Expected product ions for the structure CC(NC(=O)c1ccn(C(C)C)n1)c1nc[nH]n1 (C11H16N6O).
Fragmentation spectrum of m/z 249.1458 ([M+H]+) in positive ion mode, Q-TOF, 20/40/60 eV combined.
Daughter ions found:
BIG PEAKS: [95.025 [C4H3N2O+],96.056 [C4H6N3+],137.072 [C7H9N2O+]]
MID-SIZE PEAKS: [154.098 [C7H12N3O+],249.147 [C11H17N6O+]]
SMALL PEAKS: [136.088 [C7H10N3+],231.137 [C11H15N6+]]
Ion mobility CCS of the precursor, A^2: 159.3
